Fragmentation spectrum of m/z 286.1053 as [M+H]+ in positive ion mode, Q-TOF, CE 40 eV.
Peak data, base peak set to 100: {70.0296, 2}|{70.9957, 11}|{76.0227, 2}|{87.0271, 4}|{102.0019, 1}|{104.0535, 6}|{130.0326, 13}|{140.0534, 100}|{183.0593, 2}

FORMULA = C12H19N3OS2
SMILES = CC(C)c1nc(CNC(=O)N2CCSCC2)cs1
